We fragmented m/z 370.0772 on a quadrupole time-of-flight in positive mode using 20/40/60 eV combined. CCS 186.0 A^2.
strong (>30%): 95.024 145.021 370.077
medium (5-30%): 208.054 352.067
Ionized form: [M+H]+. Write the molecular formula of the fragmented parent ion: C16H15ClF2N3O3+. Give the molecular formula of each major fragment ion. 352.067 C16H13ClF2N3O2+; 95.024 C4H3N2O+. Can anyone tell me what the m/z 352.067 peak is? C16H13ClF2N3O2+. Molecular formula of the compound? C16H14ClF2N3O3. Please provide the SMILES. O=C(O)C1CN(C(=O)c2cnn(C(F)F)c2)CC1c1ccc(Cl)cc1.
